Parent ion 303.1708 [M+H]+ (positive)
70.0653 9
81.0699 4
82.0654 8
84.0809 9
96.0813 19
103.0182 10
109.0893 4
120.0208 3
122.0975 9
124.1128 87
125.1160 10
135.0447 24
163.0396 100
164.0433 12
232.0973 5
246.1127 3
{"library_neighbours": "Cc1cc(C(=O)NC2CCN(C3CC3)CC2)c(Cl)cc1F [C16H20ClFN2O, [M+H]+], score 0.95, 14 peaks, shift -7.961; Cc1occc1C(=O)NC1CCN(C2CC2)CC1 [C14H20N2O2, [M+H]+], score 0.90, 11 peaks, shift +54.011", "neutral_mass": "302.1630", "formula": "C17H22N2O3", "precursor_ion": "C17H23N2O3+", "fragments": "163.0396 C9H7O3+, 135.0447 C8H7O2+, 124.1128 C8H14N+", "smiles": "COC(=O)c1ccc(C(=O)NC2CCN(C3CC3)CC2)cc1", "instrument": "Bruker timsTOF Pro 2", "collision_energy": "40 eV", "ccs": "176.8"}
